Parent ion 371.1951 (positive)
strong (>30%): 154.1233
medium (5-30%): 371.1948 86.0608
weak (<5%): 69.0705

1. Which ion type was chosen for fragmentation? [M+H]+
2. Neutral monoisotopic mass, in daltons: 370.1868
3. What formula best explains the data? C19H25F3N2O2
4. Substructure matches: amide; tertiary amine; benzene ring; morpholine; trifluoromethyl
5. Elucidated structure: FC(F)(F)c1ccccc1CN(C)C(=O)C1COCCN1CC1CCC1
6. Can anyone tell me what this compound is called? 4-(cyclobutylmethyl)-N-methyl-N-{[2-(trifluoromethyl)phenyl]methyl}morpholine-3-carboxamide
7. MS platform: Bruker timsTOF Pro 2
8. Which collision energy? 20/40/60 eV combined
9. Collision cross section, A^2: 179.0
